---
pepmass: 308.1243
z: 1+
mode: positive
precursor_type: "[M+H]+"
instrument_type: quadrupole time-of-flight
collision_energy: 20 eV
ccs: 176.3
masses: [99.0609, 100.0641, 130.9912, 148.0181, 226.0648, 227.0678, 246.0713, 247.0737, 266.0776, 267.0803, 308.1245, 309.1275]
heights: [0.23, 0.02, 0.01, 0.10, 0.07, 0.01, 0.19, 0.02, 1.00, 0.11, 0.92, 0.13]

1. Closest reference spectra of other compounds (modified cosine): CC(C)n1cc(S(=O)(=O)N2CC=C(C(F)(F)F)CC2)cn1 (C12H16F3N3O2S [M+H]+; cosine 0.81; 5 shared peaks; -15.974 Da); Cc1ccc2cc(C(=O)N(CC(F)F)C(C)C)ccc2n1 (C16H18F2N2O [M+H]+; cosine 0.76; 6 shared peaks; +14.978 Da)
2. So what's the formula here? C12H19F2N3O2S
3. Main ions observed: 266.0776 C9H14F2N3O2S+; 246.0713 C9H13FN3O2S+; 226.0648 C9H12N3O2S+; 99.0609 C6H8F+
4. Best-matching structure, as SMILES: CC(C)n1cc(S(=O)(=O)NC2CCC(F)(F)CC2)cn1
5. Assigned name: N-(4,4-difluorocyclohexyl)-1-(propan-2-yl)-1H-pyrazole-4-sulfonamide
